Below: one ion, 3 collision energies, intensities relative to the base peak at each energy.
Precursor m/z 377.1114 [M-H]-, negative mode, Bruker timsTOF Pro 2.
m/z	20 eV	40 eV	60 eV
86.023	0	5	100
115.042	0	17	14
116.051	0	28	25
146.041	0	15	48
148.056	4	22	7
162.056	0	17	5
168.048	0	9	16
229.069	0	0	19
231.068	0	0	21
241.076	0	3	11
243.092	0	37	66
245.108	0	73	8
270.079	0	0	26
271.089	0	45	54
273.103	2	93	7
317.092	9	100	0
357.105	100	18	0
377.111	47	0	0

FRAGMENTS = 357.105 C19H15F2N2O3-; 317.092 C19H13N2O3-; 273.103 C18H13N2O-; 245.108 C17H13N2-; 231.068 C16H9NO-; 162.056 C9H8NO2-; 148.056 C9H7FN-; 146.041 C9H5FN-
FORMULA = C19H17F3N2O3
SMILES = O=C(Nc1ccccc1CCC(F)(F)F)c1cccc(N2CCOC2=O)c1
NAME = 3-(2-oxo-1,3-oxazolidin-3-yl)-N-[2-(3,3,3-trifluoropropyl)phenyl]benzamide
